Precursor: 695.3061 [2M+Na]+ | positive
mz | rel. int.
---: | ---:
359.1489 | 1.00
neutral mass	336.1586
formula	C19H20N4O2
precursor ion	C38H40N8NaO4+
fragments	359.1489 C19H20N4NaO2+
rdbe	12
instrument	Bruker timsTOF Pro 2
collision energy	40 eV
ccs	255.2
